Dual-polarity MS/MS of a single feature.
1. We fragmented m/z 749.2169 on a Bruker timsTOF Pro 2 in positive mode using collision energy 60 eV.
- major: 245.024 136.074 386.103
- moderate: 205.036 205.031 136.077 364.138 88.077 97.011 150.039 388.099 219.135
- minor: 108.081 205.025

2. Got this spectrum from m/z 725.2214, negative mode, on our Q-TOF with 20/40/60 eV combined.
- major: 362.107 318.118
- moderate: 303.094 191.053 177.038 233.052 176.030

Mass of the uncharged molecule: 363.1138 from 749.2169 as [2M+Na]+; 363.1143 from 725.2214 as [2M-H]-.
- Assigned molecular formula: C18H21NO5S
- What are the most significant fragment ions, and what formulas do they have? from the [2M+Na]+ precursor, 136.077 C8H10NO+; 136.074 C6H11NNaO+; 108.081 C7H10N+; 88.077 C4H10NO+
- Identify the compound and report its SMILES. COc1ccc2sc(C(=O)N(CC(=O)O)C3CCOCC3)c(C)c2c1
